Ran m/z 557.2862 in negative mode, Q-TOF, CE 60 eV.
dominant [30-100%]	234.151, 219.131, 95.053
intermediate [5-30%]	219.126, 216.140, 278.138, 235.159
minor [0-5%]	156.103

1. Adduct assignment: [2M-H]-
2. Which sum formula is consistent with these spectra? C15H21NO4
3. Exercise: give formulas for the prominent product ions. 278.138 C15H20NO4-, 234.151 C14H20NO2-, 216.140 C14H18NO-
4. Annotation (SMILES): Cc1cc(C(=O)N2CCCCC2CCC(=O)O)c(C)o1
